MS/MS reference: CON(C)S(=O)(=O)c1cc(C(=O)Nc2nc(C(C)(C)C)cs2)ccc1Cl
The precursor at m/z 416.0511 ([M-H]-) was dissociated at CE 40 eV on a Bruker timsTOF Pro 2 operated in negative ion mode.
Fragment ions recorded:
179.002 (37) / 234.974 (127) / 256.069 (30) / 259.065 (63)
264.049 (53) / 277.022 (737) / 291.037 (337) / 292.045 (1000)
CCS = 200.9
